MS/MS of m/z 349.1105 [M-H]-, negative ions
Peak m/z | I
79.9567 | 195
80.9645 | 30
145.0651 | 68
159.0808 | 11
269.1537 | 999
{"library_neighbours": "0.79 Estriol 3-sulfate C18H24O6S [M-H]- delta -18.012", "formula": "C18H22O5S", "fragments": "269.1537 C18H21O2-, 79.9567 O3S-", "rdbe": "8", "class": "Lipids and lipid-like molecules > Steroids and steroid derivatives > Sulfated steroids", "np_class": "Terpenoids; Steroids; Estrane steroids", "smiles": "CC12CCC3c4ccc(OS(=O)(=O)O)cc4CCC3C1CCC2=O", "name": "Estrone sulfate", "main_genus": "Homo", "instrument": "Orbitrap ID-X", "collision_energy": "60% (normalized)"}
